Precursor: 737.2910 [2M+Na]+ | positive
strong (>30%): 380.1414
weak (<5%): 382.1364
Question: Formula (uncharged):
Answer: C19H23N3O2S
Question: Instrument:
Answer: Bruker timsTOF Pro 2
Question: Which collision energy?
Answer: 20 eV
Question: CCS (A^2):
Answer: 262.8
